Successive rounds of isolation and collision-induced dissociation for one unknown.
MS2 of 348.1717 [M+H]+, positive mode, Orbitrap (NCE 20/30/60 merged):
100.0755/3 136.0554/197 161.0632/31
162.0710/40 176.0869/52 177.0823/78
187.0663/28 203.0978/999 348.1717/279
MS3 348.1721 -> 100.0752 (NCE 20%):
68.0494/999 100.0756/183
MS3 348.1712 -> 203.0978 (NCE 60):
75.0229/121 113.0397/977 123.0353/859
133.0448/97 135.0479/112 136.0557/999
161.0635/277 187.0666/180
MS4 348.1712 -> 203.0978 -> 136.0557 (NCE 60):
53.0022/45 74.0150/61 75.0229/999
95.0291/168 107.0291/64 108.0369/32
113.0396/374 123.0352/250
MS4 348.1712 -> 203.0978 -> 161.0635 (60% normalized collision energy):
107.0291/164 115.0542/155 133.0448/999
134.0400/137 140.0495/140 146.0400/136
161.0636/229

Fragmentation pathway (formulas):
C18H23FN3O3+ -(C13H13FN2O2)-> C5H10NO+
C18H23FN3O3+ -(C6H11NO3)-> C12H12FN2+ -(C2H4N)-> C10H8FN+
{"formula": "C18H22FN3O3", "smiles": "Cc1c(C(C)NC(=O)C2(O)CCOCC2)cnn1-c1ccc(F)cc1"}
